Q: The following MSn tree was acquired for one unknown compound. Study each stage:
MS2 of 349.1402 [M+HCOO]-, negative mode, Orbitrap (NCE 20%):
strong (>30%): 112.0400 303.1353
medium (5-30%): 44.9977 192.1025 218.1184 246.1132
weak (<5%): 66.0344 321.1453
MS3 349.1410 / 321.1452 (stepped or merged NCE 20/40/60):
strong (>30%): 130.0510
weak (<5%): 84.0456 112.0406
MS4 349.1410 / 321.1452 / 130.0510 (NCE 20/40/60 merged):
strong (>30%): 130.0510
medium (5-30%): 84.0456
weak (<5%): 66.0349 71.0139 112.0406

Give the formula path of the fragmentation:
C17H21N2O6-, minus CO gives C16H21N2O5-
1. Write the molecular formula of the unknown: C16H20N2O4
2. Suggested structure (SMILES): CCCCOc1ccc(NC(=O)N2CC3CC2C(=O)O3)cc1
